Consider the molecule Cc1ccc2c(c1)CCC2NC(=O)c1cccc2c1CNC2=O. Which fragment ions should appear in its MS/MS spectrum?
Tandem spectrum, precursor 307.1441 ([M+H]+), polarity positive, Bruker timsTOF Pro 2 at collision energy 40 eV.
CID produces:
DOMINANT [over 30%]: [131.0857, 160.0390]
INTERMEDIATE [5 to 30%]: [91.0539, 116.0616, 132.0450, 177.0669]
MINOR [up to 5%]: [115.0538]
Ion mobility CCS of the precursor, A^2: 184.8
